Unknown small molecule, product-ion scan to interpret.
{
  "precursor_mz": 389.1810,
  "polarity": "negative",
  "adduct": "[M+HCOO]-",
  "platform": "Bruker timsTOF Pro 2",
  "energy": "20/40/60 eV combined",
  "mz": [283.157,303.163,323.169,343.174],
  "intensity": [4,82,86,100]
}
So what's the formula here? C16H23F3N4O
Annotation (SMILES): Cn1ccnc1CN1CC(F)CC1CNC(=O)C1CCC(F)(F)C1
